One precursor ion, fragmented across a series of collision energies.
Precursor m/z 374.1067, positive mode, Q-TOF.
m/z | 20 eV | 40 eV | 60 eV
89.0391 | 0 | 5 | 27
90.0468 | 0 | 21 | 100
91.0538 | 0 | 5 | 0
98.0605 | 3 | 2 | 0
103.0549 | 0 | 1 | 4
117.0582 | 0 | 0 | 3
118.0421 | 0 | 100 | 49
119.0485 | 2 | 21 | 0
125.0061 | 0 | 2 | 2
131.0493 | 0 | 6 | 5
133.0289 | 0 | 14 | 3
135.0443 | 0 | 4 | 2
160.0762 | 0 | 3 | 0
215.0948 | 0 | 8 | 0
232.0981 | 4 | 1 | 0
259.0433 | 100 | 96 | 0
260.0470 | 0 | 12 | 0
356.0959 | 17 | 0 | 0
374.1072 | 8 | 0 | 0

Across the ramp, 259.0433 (C14H11O3S+) is the base peak at the low end and 90.0468 (C7H6+) at the high end.
1. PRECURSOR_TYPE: [M+H]+
2. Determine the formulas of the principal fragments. 356.0959 C19H18NO4S+; 259.0433 C14H11O3S+; 118.0421 C8H6O+; 90.0468 C7H6+; 89.0391 C7H5+
3. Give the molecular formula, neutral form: C19H19NO5S
4. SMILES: O=C(NC1CC(C(=O)O)C1)c1cccc(CS(=O)(=O)c2ccccc2)c1
5. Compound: (1s,3s)-3-{3-[(benzenesulfonyl)methyl]benzamido}cyclobutane-1-carboxylic acid
